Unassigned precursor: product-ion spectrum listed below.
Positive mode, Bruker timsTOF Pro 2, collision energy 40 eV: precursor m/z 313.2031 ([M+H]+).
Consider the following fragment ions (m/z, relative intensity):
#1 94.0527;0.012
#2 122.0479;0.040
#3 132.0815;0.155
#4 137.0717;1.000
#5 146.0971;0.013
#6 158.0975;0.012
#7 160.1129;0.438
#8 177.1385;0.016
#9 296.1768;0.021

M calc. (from [M+H]+): 313.2031 - 1.0073 = 312.1958 Da
At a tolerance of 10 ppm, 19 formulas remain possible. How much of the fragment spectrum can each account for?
C15H25FN4O2 -1.1 ppm, 97%
C10H26ClFN8 +1.7 ppm, 86%
C18H24N4O +2.6 ppm, 99%
C16H29N2O2P -2.7 ppm, 97%
C15H28N4OS -8.2 ppm, 97%
Looks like C18H24N4O is the answer: fragments fit, +2.6 ppm, RDBE 9.
Major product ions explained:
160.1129 C11H14N+, loss of C7H11N3O
137.0717 C7H9N2O+, loss of C11H16N2
132.0815 C9H10N+, loss of C9H15N3O
122.0479 C6H6N2O+, loss of C12H19N2
Substructure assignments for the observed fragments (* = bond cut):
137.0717 *C(=O)c1cc(C(C)C)[nH]n1
We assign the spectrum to 2-{1-[5-(propan-2-yl)-1H-pyrazole-3-carbonyl]-1,2,3,4-tetrahydroquinolin-6-yl}ethan-1-amine, formula C18H24N4O, SMILES c12cc(CCN)ccc1N(C(=O)c1cc(C(C)C)[nH]n1)CCC2.
